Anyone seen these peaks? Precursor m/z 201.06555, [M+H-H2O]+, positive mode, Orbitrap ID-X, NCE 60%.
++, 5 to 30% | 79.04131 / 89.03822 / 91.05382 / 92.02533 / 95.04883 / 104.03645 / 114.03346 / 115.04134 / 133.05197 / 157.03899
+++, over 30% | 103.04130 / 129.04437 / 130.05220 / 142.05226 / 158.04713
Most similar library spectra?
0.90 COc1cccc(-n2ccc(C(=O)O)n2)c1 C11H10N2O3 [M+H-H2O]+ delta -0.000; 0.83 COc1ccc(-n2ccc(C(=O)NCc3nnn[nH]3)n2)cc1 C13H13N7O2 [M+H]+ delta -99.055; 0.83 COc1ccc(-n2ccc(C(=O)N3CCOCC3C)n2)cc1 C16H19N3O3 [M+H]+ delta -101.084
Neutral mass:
218.0691
Possible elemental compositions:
C9H12F2N2S (-0.4 ppm), C11H10N2O3 (-1.4 ppm), C8H14ClF3O (+1.4 ppm), C6H11ClN6O (+2.5 ppm), C6H10F4N2O2 (+4.6 ppm); 6 CHNOPSFCl formulas within 5 ppm
Neutral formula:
C11H10N2O3
PRECURSOR_FORMULA:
C11H9N2O2+
Peak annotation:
142.05226 C9H6N2+; 130.05220 C8H6N2+; 129.04437 C8H5N2+
What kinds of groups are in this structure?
carboxylic acid; methoxy; benzene ring; pyrazole
Record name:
1-(4-methoxyphenyl)-1H-pyrazole-3-carboxylic acid
Output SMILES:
COc1ccc(-n2ccc(C(=O)O)n2)cc1
